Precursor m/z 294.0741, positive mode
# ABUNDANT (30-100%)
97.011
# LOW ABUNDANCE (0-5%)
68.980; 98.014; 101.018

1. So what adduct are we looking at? [M+H]+
2. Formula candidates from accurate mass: C9H18ClF2NO3S (+1.5 ppm), C13H15N3OS2 (+4.0 ppm), C11H17FNO3PS (+6.0 ppm); 52 CHNOPSFCl formulas within 10 ppm
3. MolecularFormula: C13H15N3OS2
4. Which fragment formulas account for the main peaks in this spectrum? 101.018 C3H5N2S+; 97.011 C5H5S+
5. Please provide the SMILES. O=C(CN(Cc1ccsc1)C1CC1)Nc1nccs1
6. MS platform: Bruker timsTOF Pro 2
7. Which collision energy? 60 eV
